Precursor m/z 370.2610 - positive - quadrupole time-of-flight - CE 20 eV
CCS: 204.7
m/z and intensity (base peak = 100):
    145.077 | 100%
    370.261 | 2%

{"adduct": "[M+H]+", "formula": "C21H31N5O", "smiles": "Cc1cccn2c(CN3CCC(NC(=O)NC4CCCCC4)CC3)cnc12", "name": "1-cyclohexyl-3-[1-({8-methylimidazo[1,2-a]pyridin-3-yl}methyl)piperidin-4-yl]urea"}
